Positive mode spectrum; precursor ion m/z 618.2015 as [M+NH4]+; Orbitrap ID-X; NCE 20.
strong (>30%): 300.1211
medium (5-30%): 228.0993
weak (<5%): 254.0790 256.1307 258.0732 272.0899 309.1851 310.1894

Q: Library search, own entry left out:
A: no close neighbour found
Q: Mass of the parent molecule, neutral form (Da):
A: 600.1671
Q: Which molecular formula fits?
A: C26H25F9N2O4
Q: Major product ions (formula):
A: 300.1211 C15H17F3NO2+, 254.0790 C13H11F3NO+, 228.0993 C12H13F3N+
Q: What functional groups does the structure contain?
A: methoxy, carbamate, benzene ring, trifluoromethyl
Q: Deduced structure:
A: CCOC(=O)N1c2ccc(C(F)(F)F)cc2C(N(Cc2cc(C(F)(F)F)cc(C(F)(F)F)c2)C(=O)OC)CC1CC
Q: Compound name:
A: Torcetrapib
